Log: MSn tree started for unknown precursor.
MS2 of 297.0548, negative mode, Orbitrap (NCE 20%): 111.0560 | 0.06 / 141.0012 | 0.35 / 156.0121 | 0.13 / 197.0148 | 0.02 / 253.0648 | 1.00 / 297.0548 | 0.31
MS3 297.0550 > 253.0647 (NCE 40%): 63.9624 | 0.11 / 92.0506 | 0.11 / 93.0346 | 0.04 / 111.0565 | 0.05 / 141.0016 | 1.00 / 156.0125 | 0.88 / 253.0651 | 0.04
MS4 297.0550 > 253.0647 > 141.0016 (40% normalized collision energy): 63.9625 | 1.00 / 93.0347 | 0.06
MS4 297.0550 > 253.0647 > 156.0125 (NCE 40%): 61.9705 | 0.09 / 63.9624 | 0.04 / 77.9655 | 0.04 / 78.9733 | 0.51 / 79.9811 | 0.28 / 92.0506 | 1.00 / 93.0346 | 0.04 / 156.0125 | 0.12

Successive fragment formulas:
C12H13N2O5S- -(CO2)-> C11H13N2O3S- -(C5H8N2O)-> C6H5O2S-
C12H13N2O5S- -(CO2)-> C11H13N2O3S- -(C5H7NO)-> C6H6NO2S-
- Precursor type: [M-H]-
- Formula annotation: C12H14N2O5S
- Identify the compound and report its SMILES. O=C(CNS(=O)(=O)c1ccc(C(=O)O)cc1)NC1CC1
